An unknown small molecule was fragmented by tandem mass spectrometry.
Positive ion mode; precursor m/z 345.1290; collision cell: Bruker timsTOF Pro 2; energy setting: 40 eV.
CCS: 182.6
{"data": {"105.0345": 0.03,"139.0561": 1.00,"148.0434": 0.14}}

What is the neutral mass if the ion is [M+H]+? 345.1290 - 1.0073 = 344.1217 Da.
Formula: C15H21FN2O4S, +3.2 ppm, RDBE 6 (one of 82 candidates at 10 ppm).
How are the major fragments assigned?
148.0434 C5H10NO2S+, loss of C10H12FNO2
139.0561 C8H8FO+, loss of C7H14N2O3S
Matched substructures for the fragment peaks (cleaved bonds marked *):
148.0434 *CN1CCS(=O)(=O)CC1
139.0561 *Cc1ccc(OC)c(F)c1
Verdict: 2-(1,1-dioxo-1lambda6-thiomorpholin-4-yl)-N-[(3-fluoro-4-methoxyphenyl)methyl]-N-methylacetamide, formula C15H21FN2O4S, SMILES COc1ccc(CN(C)C(=O)CN2CCS(=O)(=O)CC2)cc1F.
